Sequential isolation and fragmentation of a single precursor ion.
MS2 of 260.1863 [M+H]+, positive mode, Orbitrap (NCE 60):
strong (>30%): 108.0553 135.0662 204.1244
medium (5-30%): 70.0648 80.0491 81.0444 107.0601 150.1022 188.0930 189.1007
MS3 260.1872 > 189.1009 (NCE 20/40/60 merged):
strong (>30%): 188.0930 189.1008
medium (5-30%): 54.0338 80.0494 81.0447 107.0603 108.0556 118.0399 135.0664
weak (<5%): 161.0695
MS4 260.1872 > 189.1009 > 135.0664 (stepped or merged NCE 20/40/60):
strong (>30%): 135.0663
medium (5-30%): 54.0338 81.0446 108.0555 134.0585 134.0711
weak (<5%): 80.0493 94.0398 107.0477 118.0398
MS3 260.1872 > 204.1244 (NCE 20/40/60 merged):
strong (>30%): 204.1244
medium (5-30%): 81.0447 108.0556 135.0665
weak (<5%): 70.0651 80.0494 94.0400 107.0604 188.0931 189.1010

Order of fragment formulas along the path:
C14H22N5+ -(C5H11)-> C9H11N5+
C14H22N5+ -(C4H8)-> C10H14N5+
{"formula": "C14H21N5", "smiles": "CC(C)c1nccc(Nc2cnn(C(C)(C)C)c2)n1"}
